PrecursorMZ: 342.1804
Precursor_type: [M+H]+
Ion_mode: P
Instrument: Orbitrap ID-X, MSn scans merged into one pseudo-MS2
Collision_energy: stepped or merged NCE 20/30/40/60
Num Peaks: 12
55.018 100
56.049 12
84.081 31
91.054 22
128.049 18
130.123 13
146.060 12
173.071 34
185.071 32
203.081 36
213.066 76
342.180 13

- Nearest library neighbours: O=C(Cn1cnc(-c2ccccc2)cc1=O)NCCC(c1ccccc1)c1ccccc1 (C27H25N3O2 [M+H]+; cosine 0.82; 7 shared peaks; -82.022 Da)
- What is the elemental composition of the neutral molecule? C19H23N3O3
- Can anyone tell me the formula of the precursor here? C19H24N3O3+
- Peak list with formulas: 213.066 C12H9N2O2+, 203.081 C11H11N2O2+, 185.071 C11H9N2O+, 173.071 C10H9N2O+, 130.123 C7H16NO+, 84.081 C5H10N+, 56.049 C3H6N+, 55.018 C3H3O+
- Output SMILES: CCOC1CCCN(C(=O)Cn2cnc(-c3ccccc3)cc2=O)C1
